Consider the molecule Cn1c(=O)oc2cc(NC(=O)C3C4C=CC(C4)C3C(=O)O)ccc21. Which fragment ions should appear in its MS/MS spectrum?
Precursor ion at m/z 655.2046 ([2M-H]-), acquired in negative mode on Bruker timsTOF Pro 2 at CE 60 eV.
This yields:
strong (>30%): 261.0512 217.0617
medium (5-30%): 163.0520 163.0411 148.0271
weak (<5%): 309.0886 175.0176 163.0368 119.0474
